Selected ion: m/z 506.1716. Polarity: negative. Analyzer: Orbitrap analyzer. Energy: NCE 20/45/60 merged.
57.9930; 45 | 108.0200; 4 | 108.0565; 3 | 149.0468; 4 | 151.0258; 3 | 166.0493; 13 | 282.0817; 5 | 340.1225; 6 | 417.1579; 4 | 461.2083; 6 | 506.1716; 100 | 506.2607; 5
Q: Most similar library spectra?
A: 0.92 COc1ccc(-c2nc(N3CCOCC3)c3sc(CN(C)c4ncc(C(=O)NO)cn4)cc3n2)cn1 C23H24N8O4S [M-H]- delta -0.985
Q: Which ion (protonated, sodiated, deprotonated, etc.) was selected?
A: [M-H]-
Q: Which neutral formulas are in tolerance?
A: C21H27FN7O5P (-1.3 ppm), C21H27F2N9S2 (-2.0 ppm), C23H25N9O3S (-2.4 ppm), C26H32F2NO3PS (-3.9 ppm); 174 CHNOPSFCl formulas within 5 ppm
Q: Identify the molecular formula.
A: C23H25N9O3S
Q: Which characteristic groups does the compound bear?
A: amide, pyridine, morpholine, thiophene, pyrimidine
Q: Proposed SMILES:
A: CNc1ccc(-c2nc(N3CCOCC3)c3sc(CN(C)c4ncc(C(=O)NO)cn4)cc3n2)cn1
